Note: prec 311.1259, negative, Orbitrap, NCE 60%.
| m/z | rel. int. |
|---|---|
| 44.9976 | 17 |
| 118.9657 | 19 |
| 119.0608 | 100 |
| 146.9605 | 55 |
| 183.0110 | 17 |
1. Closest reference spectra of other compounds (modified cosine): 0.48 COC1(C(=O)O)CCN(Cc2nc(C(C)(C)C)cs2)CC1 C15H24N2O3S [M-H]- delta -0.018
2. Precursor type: [M-H]-
3. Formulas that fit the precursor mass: C15H16N6O2 (-1.0 ppm), C20H18F2O (+1.9 ppm), C12H25O7P (-2.0 ppm), C12H17FN6O3 (-4.6 ppm); 20 CHNOPSFCl formulas within 5 ppm
4. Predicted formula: C15H16N6O2
